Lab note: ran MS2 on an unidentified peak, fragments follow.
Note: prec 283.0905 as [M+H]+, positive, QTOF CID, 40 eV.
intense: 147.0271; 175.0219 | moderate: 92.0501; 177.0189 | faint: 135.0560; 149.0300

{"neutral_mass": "282.0827", "precursor_ion": "C16H15N2OS+", "fragments": "175.0219 C10H7OS+; 147.0271 C9H7S+; 92.0501 C6H6N+", "formula": "C16H14N2OS", "rdbe": "11", "groups": "amide; benzene ring; pyridine; thiophene", "smiles": "Cc1cccc(NC(=O)c2sc3ccccc3c2C)n1", "name": "3-methyl-N-(6-methylpyridin-2-yl)-1-benzothiophene-2-carboxamide"}
